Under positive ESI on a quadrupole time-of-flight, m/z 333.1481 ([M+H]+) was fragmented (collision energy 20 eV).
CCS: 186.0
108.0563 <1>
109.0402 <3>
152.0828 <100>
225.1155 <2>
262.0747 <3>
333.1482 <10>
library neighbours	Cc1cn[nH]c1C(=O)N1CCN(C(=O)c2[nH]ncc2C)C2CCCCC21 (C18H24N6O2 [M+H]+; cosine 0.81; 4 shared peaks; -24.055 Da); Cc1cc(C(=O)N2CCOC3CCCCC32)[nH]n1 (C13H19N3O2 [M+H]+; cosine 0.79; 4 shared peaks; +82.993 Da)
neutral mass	332.1404
formula	C17H21ClN4O
fragments	262.0747 C13H13ClN3O+, 109.0402 C5H5N2O+
smiles	Cc1nc(C(=O)N2CCN(c3ccc(Cl)cc3)CC2(C)C)c[nH]1
